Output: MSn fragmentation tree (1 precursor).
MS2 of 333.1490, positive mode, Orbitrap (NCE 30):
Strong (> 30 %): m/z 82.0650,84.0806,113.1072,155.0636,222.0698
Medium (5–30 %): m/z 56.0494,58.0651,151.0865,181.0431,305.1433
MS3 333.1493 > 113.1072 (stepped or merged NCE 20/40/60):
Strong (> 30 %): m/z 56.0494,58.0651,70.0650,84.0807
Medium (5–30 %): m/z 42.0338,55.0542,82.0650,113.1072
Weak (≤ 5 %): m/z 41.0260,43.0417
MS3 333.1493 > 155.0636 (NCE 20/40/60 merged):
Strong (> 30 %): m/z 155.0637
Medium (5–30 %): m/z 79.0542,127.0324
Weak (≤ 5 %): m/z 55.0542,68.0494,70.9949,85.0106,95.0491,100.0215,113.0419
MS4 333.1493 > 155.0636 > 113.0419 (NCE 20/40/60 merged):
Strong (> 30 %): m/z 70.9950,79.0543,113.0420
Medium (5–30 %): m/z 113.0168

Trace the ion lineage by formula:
C15H21N6OS+ -(C8H10N4O)-> C7H11N2S+ -(CH2N2)-> C6H9S+
Adduct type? [M+H]+. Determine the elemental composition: C15H20N6OS. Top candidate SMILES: O=C(Nc1nc2c(s1)CCCC2)c1cn(C2CCNCC2)nn1.
